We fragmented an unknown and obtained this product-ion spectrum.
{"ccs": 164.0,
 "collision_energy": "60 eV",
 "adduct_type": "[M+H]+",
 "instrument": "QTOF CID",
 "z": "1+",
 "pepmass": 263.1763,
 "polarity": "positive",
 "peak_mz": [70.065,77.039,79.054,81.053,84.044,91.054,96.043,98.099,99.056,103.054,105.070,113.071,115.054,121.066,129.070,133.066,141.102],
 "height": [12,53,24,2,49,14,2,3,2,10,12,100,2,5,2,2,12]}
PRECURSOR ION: C15H23N2O2+
FRAGMENTS: 141.102 C7H13N2O+; 113.071 C5H9N2O+; 105.070 C8H9+; 91.054 C7H7+; 84.044 C4H6NO+; 79.054 C6H7+; 77.039 C6H5+; 70.065 C4H8N+
FORMULA: C15H22N2O2
SMILES: Cc1cccc(C)c1OCC(C)NC(=O)N1CCC1
